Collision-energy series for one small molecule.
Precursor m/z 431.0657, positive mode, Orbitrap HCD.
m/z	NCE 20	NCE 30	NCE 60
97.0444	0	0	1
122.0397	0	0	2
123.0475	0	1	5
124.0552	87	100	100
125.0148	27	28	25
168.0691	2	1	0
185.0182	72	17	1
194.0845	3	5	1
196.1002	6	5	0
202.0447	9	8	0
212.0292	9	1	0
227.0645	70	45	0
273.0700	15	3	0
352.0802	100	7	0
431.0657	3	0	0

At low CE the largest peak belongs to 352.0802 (C17H18ClFN2OS+); by high CE, 124.0552 (C7H7FN+) is largest.
1. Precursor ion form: [M+H]+
2. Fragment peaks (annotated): 352.0802 C17H18ClFN2OS+, 273.0700 C11H14FN2O3S+, 227.0645 C10H12FN2OS+, 185.0182 C7H6FN2OS+, 124.0552 C7H7FN+
3. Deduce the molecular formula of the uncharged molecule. C18H20ClFN2O3S2
4. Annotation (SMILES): CS(=O)(=O)N(CC(=O)NCCSCc1cccc(Cl)c1)c1ccc(F)cc1
